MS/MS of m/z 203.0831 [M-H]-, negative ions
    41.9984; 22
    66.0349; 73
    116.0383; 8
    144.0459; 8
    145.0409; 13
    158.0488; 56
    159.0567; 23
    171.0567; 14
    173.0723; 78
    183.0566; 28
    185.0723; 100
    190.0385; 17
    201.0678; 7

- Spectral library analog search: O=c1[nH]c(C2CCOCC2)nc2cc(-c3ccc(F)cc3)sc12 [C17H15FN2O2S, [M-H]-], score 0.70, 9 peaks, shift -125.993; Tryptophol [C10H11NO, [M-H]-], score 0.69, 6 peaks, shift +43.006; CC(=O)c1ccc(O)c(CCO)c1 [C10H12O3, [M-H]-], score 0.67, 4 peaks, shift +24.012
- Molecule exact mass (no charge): 204.0899
- Which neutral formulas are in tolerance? C11H12N2O2 (+2.4 ppm), C8H13FN2O3 (-3.2 ppm)
- Elemental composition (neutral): C11H12N2O2
- Which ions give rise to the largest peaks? 185.0723 C11H9N2O-; 173.0723 C10H9N2O-; 158.0488 C9H6N2O-
- NP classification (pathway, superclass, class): Alkaloids; Anthranilic acid alkaloids; Quinazoline alkaloids
- What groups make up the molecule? alcohol; benzene ring; pyrimidine
- Predicted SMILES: OCCCc1nc(O)c2ccccc2n1
- Best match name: Pegamine
- Name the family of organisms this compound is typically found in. Nitrariaceae
- Which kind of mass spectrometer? Orbitrap ID-X
- Which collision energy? 60% (normalized)
